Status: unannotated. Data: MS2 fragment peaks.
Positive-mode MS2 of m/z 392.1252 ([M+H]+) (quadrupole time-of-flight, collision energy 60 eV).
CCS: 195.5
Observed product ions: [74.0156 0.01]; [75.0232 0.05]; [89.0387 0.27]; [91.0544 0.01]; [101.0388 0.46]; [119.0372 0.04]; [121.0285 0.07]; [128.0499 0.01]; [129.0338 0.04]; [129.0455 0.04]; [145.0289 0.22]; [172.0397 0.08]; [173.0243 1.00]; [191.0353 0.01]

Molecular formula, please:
C21H17N3O5
Give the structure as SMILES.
CC(C)Oc1ccc(-c2nonc2NC(=O)c2cc3ccccc3oc2=O)cc1
